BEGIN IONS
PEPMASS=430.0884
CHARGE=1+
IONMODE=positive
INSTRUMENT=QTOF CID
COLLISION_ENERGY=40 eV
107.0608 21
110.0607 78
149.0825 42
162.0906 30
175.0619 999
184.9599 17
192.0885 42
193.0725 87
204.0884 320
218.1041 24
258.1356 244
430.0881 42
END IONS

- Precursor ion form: [M+H]+
- Give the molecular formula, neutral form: C19H20BrN5O2
- Assign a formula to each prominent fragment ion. 258.1356 C13H16N5O+; 204.0884 C9H10N5O+; 175.0619 C8H7N4O+
- Write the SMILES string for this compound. Cc1cc(C)n2nc(C(=O)N3CCC(Oc4cccc(Br)c4)CC3)nc2n1
- Name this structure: 4-(3-bromophenoxy)-1-{5,7-dimethyl-[1,2,4]triazolo[1,5-a]pyrimidine-2-carbonyl}piperidine
